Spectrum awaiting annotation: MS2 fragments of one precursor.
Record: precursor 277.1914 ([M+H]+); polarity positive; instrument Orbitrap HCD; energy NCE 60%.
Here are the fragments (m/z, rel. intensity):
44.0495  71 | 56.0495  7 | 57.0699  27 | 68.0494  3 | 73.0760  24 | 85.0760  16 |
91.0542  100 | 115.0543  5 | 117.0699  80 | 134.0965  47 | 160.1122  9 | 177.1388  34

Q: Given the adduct [M+H]+, what is the neutral mass? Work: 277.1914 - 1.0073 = 276.1841 Da.
Candidate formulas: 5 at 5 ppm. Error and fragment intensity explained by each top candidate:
C9H24N8S -1.2 ppm, 35%
C16H24N2O2 +1.3 ppm, 100%
C11H25ClN6 +4.3 ppm, 35%
The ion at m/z 177.1388 discriminates the candidates: C16H24N2O2 gives C11H17N2+, while C9H24N8S offers no subformula.
Fragment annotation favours C16H24N2O2, with a +1.3 ppm error and RDBE of 6.
Fragments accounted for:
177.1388 C11H17N2+, loss of a Boc group, as isobutene + CO2 (C5H8O2)
160.1122 C11H14N+, loss of C5H11NO2
134.0965 C9H12N+, loss of C7H13NO2
117.0699 C9H9+, loss of C7H16N2O2
91.0542 C7H7+, loss of C9H18N2O2; benzyl/tropylium
85.0760 C4H9N2+, loss of C12H16O2
73.0760 C3H9N2+, loss of C13H16O2
57.0699 C4H9+, loss of C12H16N2O2; butyl cation
44.0495 C2H6N+, loss of C14H19NO2
Answer: (S)-1-Boc-2-benzylpiperazine; C16H24N2O2; CC(C)(C)OC(=O)N1CCNCC1Cc1ccccc1
